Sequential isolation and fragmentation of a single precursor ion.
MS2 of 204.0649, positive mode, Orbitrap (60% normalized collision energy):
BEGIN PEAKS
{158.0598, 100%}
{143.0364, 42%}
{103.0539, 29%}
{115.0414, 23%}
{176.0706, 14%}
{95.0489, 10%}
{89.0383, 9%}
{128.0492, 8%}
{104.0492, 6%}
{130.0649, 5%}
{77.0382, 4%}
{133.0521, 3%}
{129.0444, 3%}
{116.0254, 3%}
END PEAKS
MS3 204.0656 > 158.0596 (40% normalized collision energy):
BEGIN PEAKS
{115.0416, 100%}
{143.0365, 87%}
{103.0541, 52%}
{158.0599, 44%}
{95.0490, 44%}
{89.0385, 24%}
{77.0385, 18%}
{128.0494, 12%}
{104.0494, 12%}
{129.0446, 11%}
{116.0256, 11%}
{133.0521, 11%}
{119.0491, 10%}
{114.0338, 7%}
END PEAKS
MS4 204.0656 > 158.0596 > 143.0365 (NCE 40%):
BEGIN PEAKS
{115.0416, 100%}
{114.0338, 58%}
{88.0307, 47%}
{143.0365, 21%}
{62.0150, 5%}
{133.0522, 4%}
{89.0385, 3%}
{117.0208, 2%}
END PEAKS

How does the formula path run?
C11H10NO3+ -(CH2O2)-> C10H8NO+ -(CH3)-> C9H5NO+
1. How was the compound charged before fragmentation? [M+H]+
2. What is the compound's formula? C11H9NO3
3. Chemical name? 6-methoxyquinoline-2-carboxylic Acid
4. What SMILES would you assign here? COc1ccc2nc(C(=O)O)ccc2c1
